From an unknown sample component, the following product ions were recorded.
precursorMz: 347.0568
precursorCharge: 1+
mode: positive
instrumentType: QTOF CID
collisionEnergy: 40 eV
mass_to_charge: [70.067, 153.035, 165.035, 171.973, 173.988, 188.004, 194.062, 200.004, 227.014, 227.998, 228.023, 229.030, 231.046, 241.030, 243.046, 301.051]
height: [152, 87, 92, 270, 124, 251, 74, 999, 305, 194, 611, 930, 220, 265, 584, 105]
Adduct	[M+H]+
Formula	C14H16Cl2N2O4
Smiles	O=C(O)COCC(=O)N1CCN(c2ccc(Cl)c(Cl)c2)CC1
Name	2-{2-[4-(3,4-dichlorophenyl)piperazin-1-yl]-2-oxoethoxy}acetic acid
